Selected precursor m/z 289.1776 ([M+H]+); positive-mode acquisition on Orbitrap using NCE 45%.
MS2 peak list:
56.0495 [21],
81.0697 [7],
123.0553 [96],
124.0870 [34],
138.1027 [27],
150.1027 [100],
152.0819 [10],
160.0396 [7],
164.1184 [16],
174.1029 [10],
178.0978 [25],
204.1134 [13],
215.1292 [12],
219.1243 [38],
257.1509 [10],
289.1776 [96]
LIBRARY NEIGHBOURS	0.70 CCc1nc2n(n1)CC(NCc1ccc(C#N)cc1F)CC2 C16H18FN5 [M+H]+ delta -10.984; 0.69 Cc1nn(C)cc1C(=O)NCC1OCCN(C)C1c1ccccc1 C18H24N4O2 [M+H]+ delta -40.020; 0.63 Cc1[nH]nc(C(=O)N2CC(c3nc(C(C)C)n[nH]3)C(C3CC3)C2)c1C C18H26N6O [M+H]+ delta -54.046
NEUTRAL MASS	288.1699
CANDIDATE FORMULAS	C16H23F3O (+0.8 ppm), C14H20N6O (+1.6 ppm), C11H21FN6O2 (-2.4 ppm), C13H24F4O2 (-3.2 ppm), C19H22F2 (+4.7 ppm); 8 CHNOPSFCl formulas within 5 ppm
FORMULA	C14H20N6O
FRAGMENTS	150.1027 C8H12N3+; 124.0870 C6H10N3+; 123.0553 C6H7N2O+
SMILES	COc1nc(C)cc(N2CCC(c3nncn3C)CC2)n1
